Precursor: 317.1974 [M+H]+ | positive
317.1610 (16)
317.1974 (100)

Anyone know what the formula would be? C17H24N4O2
Calculated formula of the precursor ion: C17H25N4O2+
MS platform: Orbitrap ID-X
Energy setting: NCE 20
